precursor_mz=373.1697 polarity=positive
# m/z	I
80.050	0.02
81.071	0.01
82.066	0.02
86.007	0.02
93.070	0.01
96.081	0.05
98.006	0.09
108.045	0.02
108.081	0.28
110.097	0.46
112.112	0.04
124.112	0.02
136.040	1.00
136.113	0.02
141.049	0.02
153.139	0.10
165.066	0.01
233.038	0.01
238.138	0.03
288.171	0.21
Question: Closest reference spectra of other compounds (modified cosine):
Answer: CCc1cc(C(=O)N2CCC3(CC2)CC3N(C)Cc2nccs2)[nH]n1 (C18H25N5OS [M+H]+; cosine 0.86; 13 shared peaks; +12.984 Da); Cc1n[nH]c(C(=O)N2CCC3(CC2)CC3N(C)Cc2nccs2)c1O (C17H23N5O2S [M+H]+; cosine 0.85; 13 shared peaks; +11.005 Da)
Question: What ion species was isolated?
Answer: [M+H]+
Question: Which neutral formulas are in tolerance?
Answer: C11H26ClFN8OS (+0.4 ppm), C10H26FN8O2PS (+0.8 ppm), C19H24N4O2S (+1.1 ppm); 83 CHNOPSFCl formulas within 10 ppm
Question: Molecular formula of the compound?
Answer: C19H24N4O2S
Question: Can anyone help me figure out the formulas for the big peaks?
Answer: 288.171 C16H22N3O2+, 153.139 C9H17N2+, 136.040 C7H6NO2+, 110.097 C7H12N+, 108.081 C7H10N+
Question: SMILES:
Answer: c1(C)cc(=O)[nH]cc1C(=O)N1CCC2(CC1)CC2N(C)Cc1nccs1
Question: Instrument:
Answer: Bruker timsTOF Pro 2
Question: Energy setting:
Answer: 40 eV
Question: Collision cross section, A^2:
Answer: 184.9
